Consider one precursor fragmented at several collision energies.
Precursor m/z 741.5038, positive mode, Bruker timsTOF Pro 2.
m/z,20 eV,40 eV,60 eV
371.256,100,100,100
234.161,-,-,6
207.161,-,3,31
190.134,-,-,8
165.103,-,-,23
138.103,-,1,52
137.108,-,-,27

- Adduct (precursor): [2M+H]+
- Main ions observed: 371.256 C20H31N6O+; 207.161 C11H19N4+; 165.103 C9H13N2O+; 138.103 C7H12N3+; 137.108 C8H13N2+
- Formula: C20H30N6O
- Elucidated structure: CCn1nc(C)c(CC(=O)N2CCCC2c2nnc3n2CCCCC3)c1C
